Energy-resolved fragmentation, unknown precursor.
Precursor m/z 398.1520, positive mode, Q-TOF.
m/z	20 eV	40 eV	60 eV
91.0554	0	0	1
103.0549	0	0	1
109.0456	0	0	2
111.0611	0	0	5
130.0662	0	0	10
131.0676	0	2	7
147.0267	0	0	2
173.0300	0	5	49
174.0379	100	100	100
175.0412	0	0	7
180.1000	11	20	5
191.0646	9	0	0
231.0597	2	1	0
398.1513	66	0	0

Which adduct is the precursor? [M+H]+. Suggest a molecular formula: C19H22F3N3OS. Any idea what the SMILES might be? O=C(CNC1CCCCC1C(F)(F)F)NC(c1ccccc1)c1nccs1.
